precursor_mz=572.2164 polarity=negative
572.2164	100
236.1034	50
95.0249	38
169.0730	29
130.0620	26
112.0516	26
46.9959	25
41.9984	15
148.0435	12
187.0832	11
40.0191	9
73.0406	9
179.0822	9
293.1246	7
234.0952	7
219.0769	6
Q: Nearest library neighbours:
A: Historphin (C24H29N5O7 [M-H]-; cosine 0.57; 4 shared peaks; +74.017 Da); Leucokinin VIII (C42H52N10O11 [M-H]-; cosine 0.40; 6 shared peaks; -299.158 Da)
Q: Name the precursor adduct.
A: [M-H]-
Q: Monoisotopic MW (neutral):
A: 573.2257
Q: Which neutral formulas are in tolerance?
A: C20H37F6N5O3S2 (-0.9 ppm), C30H40ClN3O2S2 (-2.4 ppm), C26H41ClF4NO2PS (+2.9 ppm), C27H35N5O7S (-3.6 ppm); 251 CHNOPSFCl formulas within 5 ppm
Q: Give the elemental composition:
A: C27H35N5O7S
Q: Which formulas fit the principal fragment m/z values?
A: 236.1034 C11H14N3O3-; 169.0730 C6H9N4O2-; 148.0435 C5H10NO2S-; 130.0620 C4H8N3O2-; 112.0516 C4H6N3O-; 95.0249 C4H3N2O-; 46.9959 CH3S-; 41.9984 CNO-
Q: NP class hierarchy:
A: Amino acids and Peptides; Small peptides
Q: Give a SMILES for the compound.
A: CSCCC(NC(=O)C(Cc1ccccc1)NC(=O)CNC(=O)CNC(=O)C(N)Cc1ccc(O)cc1)C(=O)O
Q: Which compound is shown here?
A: MET-enkephalin
Q: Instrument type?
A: Orbitrap ID-X, MSn scans merged into one pseudo-MS2
Q: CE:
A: stepped or merged NCE 20/40/45/60
